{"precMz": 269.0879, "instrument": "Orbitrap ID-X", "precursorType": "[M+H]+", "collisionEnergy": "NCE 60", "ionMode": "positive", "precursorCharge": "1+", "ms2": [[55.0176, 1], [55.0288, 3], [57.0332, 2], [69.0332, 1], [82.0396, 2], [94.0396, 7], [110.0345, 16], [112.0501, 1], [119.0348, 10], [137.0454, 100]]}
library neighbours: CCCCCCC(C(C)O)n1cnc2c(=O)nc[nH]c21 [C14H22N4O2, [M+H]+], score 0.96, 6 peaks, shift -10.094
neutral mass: 268.0808
formula: C10H12N4O5
precursor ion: C10H13N4O5+
neutral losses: C5H8O4 (an anhydropentose) to 137.0454
np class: Carbohydrates > Nucleosides
name: inosine
smiles: O=c1nc[nH]c2c1ncn2C1OC(CO)C(O)C1O
